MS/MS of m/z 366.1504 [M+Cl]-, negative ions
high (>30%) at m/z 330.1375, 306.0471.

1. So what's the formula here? C17H22FN5O
2. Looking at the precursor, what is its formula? C17H22ClFN5O-
3. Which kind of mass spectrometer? Orbitrap ID-X
4. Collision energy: 15% (normalized)
